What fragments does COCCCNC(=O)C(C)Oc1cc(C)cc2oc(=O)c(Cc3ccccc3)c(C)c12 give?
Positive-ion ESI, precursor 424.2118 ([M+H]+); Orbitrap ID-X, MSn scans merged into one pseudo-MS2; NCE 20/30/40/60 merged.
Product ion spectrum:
strong (above 30% of base peak) at m/z 55.0178; 113.0833; 392.1855; 112.0756; 84.0443; 203.0703; 424.2117; 91.0540; 58.0649.
medium (5-30%) at m/z 116.1067; 65.0385; 56.0256; 84.0805; 57.0572; 56.0493; 307.1332.
